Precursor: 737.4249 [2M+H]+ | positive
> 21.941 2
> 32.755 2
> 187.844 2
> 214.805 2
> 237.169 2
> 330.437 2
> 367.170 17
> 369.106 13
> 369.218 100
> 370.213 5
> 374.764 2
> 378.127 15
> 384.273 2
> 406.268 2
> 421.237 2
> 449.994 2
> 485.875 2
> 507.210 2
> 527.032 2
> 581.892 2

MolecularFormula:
C22H28N2O3
Peak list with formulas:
369.218 C22H29N2O3+
MS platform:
Bruker timsTOF Pro 2
Which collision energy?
20 eV
CCS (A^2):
264.1
